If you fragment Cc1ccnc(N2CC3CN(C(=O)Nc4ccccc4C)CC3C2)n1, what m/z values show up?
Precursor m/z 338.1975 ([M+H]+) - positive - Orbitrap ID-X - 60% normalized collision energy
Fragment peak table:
m/z=44.049 | rel_int=31 | ion=C2H6N+; m/z=72.044 | rel_int=15 | ion=C3H6NO+; m/z=95.060 | rel_int=11 | ion=C5H7N2+; m/z=122.071 | rel_int=18 | ion=C6H8N3+; m/z=136.087 | rel_int=98 | ion=C7H10N3+; m/z=160.087 | rel_int=29 | ion=C9H10N3+; m/z=172.087 | rel_int=100 | ion=C10H10N3+; m/z=205.145 | rel_int=18 | ion=C11H17N4+
